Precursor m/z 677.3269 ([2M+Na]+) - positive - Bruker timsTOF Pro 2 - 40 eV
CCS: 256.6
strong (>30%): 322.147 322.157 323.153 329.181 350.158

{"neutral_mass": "327.1695", "formula": "C17H21N5O2"}
